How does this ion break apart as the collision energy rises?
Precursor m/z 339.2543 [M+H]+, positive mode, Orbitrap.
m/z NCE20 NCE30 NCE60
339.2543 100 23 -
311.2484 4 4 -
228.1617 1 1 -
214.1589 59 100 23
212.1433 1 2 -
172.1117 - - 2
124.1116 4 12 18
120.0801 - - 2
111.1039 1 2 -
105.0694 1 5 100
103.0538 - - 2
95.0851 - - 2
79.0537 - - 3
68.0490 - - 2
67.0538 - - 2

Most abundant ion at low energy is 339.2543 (C21H31N4+); at high energy it is 105.0694 (C8H9+).
Formula	C21H30N4
Smiles	n1(C2CC3CCC(C2)N3CCc2ccccc2)cc(C(C)(C)C)nn1
